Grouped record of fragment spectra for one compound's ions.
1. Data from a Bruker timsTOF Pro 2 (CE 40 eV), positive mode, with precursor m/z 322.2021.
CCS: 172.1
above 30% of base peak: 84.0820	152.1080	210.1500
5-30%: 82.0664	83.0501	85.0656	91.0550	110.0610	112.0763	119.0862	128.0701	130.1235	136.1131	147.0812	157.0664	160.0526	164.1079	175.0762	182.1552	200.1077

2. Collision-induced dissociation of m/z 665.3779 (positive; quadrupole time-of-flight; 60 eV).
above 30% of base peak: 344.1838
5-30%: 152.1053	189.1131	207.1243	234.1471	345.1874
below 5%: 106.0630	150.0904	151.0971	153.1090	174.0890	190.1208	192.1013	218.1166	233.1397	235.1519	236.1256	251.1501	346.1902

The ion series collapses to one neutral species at 321.1948 from 322.2021 as [M+H]+, 321.1943 from 665.3779 as [2M+Na]+.
FORMULA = C18H27NO4
FRAGMENTS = from the [2M+Na]+ precursor, 344.1838 C18H27NNaO4+; 234.1471 C12H21NNaO2+; 192.1013 C11H14NO2+; 152.1053 C7H15NNaO+; 150.0904 C9H12NO+
SMILES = CCOCC1CCN(C(=O)C(Oc2ccccc2)C(C)(C)O)C1
